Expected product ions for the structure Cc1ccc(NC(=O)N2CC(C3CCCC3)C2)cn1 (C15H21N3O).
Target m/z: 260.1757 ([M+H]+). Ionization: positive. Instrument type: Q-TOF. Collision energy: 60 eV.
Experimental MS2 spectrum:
High, >30%: [135.0557 [C7H7N2O+]]
Mid, 5-30%: [119.0241 [C6H3N2O+], 107.0605 [C6H7N2+], 92.0495 [C6H6N+], 91.0293 [C5H3N2+], 80.0497 [C5H6N+]]
Low, <5%: [134.0478 [C7H6N2O+], 76.0181 [C5H2N+]]
Collision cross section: 170.3
